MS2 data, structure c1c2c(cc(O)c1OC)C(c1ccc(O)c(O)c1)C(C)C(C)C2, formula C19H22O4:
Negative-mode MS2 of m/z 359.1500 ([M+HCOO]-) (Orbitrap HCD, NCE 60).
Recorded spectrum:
INTENSE (> 30 %): [241.0497 [C14H9O4-]]
MODERATE (5–30 %): [109.0291 [C6H5O2-]; 242.0575 [C14H10O4-]; 225.0549 [C14H9O3-]; 297.1117 [C18H17O4-]]
FAINT (≤ 5 %): [173.0604; 281.1171 [C18H17O3-]; 298.1196 [C18H18O4-]; 189.0914 [C12H13O2-]]
